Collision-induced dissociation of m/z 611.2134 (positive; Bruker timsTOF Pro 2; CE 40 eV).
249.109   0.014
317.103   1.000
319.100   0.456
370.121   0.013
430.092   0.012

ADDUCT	[2M+Na]+
NEUTRAL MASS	294.1135
FORMULA	C15H19ClN2O2
